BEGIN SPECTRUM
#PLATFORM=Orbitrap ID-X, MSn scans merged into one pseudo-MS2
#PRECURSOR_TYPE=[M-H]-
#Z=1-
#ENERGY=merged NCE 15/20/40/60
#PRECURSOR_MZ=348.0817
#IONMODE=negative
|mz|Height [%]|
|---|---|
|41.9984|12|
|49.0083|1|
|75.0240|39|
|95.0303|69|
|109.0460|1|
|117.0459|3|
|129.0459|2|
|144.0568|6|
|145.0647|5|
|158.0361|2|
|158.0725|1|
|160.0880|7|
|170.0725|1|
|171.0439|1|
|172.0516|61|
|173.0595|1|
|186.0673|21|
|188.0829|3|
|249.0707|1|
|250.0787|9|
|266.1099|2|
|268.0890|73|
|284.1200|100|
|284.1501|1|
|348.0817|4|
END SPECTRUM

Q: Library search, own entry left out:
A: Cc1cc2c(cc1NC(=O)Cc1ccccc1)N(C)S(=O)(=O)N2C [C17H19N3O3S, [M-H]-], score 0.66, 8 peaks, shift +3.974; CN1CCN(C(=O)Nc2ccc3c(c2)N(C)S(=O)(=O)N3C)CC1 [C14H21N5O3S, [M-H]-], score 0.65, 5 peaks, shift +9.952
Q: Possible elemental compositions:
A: C9H24N3O5PS2 (-1.5 ppm), C11H11N9O5 (+1.9 ppm), C16H16FN3O3S (-1.9 ppm); 51 CHNOPSFCl formulas within 5 ppm
Q: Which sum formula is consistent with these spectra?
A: C16H16FN3O3S
Q: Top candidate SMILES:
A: c1c(NC(=O)c2cccc(F)c2)c(C)cc2c1N(C)S(=O)(=O)N2C
